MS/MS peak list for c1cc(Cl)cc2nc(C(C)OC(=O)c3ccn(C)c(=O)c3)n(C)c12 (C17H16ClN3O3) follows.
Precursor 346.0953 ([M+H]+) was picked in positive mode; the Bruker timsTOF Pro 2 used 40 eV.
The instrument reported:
193.0536:1000 / 154.0507:269 / 158.0843:53 / 165.0221:47 / 178.0300:32 / 126.0113:31 / 153.0221:29
Collision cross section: 186.3
